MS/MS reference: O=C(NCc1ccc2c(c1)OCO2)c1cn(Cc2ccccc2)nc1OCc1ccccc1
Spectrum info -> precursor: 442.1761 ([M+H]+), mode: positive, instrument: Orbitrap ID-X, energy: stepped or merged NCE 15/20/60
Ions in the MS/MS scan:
masses = { 442.1756, 265.1335, 201.0658, 167.0854, 135.0438, 95.0487, 91.0539, 79.0538 };
heights = { 7.8, 6.3, 7.8, 5.0, 100.0, 2.4, 24.9, 4.8 };
ann = ["C26H24N3O4+", "C17H17N2O+", "C11H9N2O2+", "", "C8H7O2+", "C6H7O+", "C7H7+", "C6H7+"]
